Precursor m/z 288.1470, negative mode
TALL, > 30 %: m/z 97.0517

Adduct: [M-H]-
Formula: C14H19N5O2
Fragments: 97.0517 C3H5N4-
Smiles: Cn1ncnc1NC(=O)NC(CCCO)c1ccccc1
Instrument: Bruker timsTOF Pro 2
Collision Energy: 20 eV
Ccs: 181.7
